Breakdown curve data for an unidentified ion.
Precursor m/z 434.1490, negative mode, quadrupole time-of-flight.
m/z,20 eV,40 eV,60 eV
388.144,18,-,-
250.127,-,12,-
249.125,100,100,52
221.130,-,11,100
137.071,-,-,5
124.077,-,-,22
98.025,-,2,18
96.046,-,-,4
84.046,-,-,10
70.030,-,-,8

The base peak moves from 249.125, C13H17N2O3-, at the lowest energy to 221.130, C12H17N2O2-, at the highest.
How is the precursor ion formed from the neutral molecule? [M+HCOO]-
What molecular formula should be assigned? C20H24ClN3O3
What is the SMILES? O=C(NC1CCN(C(=O)C2CC2)CC1)C1CC(=O)N(c2cccc(Cl)c2)C1
